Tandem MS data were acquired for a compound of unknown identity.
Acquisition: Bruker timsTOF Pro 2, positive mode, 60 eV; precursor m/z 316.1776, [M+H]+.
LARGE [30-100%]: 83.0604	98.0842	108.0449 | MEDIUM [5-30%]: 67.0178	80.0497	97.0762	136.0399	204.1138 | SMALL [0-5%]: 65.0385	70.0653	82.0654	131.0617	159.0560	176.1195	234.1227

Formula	C16H21N5O2
Groups	amide; tertiary amine; pyridine; piperazine; imidazole
Smiles	Cc1cc(C(=O)N2CCN(C)C(c3nccn3C)C2)cc(O)n1
